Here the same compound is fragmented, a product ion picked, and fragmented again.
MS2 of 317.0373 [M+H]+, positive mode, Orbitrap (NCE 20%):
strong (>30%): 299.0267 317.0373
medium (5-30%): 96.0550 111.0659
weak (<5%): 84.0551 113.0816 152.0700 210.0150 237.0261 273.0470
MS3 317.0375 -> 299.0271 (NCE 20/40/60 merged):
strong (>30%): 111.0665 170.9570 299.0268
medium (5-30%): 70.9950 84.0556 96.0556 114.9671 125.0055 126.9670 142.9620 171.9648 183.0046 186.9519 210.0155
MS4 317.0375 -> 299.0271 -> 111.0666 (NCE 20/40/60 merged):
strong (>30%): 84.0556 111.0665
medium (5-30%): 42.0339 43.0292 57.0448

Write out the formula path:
C10H13N4O4S2+ -(H2O)-> C10H11N4O3S2+ -(C6H4O3S2)-> C4H7N4+
Q: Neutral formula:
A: C10H12N4O4S2
Q: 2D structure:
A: Cc1csc(C(=O)O)c1S(=O)(=O)NCc1nncn1C
